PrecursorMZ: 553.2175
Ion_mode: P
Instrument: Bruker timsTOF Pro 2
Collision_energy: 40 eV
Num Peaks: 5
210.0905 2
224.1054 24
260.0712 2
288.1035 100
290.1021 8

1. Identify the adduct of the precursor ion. [2M+Na]+
2. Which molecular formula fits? C14H19NO2S
3. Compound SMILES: CS(=O)CCNC(=O)C1(c2ccccc2)CCC1
